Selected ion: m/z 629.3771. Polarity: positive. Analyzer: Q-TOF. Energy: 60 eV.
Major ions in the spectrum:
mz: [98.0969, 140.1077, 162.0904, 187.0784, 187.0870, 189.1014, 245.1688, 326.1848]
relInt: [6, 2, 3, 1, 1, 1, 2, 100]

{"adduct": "[2M+Na]+", "neutral_mass": "303.1947", "formula": "C17H25N3O2", "name": "N-{1-[5-(1-methylcyclohex-3-en-1-yl)-1,2,4-oxadiazol-3-yl]cyclohexyl}acetamide", "smiles": "C1CCCC(NC(C)=O)(c2noc(C3(C)CC=CCC3)n2)C1"}
